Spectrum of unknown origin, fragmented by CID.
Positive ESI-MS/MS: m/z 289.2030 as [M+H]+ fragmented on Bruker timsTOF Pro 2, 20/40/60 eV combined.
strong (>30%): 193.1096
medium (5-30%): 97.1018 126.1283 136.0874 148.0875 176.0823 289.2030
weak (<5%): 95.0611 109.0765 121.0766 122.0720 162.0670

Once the [M+H]+ adduct is accounted for, M = 289.2030 - 1.0073 = 288.1957 Da.
Note: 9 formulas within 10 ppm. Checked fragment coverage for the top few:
C13H25FN4O2 -1.5 ppm, 19%
C16H24N4O +2.5 ppm, 100%
C14H29N2O2P -3.3 ppm, 19%
C9H21FN10 +7.8 ppm, 30%
m/z 193.1096 fits C9H13N4O+ from C16H24N4O but has no sub-formula in C9H21FN10.
Top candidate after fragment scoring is C16H24N4O at +2.5 ppm with RDBE 7.
Fragment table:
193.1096 C9H13N4O+, loss of C7H12
176.0823 C9H10N3O+, loss of C7H15N
148.0875 C8H10N3+, loss of C8H15NO
136.0874 C7H10N3+, loss of C9H15NO
126.1283 C8H16N+, loss of C8H9N3O
122.0720 C6H8N3+, loss of C10H17NO
97.1018 C7H13+, loss of C9H12N4O
95.0611 C5H7N2+, loss of C11H18N2O
Compound: N-{[3-(1,5-dimethyl-1H-pyrazol-4-yl)-1,2-oxazol-5-yl]methyl}-2,2-dimethylcyclopentan-1-amine. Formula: C16H24N4O. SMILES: C1(C)(C)CCCC1NCc1cc(-c2cnn(C)c2C)no1.
